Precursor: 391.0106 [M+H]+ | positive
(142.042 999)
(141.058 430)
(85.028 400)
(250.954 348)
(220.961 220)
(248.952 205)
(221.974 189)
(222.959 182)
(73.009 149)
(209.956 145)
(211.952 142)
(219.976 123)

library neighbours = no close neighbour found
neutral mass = 390.0027
formula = C14H13BrF2N2O4
smiles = COC(=O)C1=C(C)NC(=O)NC1c1cc(Br)ccc1OC(F)F
instrument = Bruker timsTOF Pro 2
collision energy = 60 eV
ccs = 175.7
